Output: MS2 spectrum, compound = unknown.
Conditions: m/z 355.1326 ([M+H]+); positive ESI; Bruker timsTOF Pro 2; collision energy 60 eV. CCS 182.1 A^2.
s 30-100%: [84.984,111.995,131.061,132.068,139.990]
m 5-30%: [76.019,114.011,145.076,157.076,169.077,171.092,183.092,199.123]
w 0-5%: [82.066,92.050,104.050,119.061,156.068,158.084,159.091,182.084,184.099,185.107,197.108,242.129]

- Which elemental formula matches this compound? C19H19ClN4O
- Elucidated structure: O=C(c1ccncc1Cl)N1CCC(Cc2nc3ccccc3[nH]2)CC1
- Proper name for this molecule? 2-{[1-(3-chloropyridine-4-carbonyl)piperidin-4-yl]methyl}-1H-1,3-benzodiazole
